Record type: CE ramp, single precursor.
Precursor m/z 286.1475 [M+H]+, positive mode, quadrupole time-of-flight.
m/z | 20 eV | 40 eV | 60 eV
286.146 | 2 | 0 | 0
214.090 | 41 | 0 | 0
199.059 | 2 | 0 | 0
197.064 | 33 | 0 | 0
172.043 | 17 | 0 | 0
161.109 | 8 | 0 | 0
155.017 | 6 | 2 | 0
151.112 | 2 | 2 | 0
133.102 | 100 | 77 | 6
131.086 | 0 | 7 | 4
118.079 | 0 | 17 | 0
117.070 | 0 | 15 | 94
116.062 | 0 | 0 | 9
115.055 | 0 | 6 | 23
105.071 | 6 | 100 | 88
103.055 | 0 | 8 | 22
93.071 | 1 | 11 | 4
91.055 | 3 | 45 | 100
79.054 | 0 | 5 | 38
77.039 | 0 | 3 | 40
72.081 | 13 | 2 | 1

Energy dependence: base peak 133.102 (C10H13+) at low CE -> 91.055 (C7H7+) at high CE.
1. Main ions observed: 214.090 C10H16NO2S+; 197.064 C10H13O2S+; 172.043 C7H10NO2S+; 133.102 C10H13+; 118.079 C9H10+; 117.070 C9H9+; 115.055 C9H7+; 93.071 C7H9+
2. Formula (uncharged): C14H23NO3S
3. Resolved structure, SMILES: CCC(CO)NS(=O)(=O)c1cc(C(C)C)ccc1C
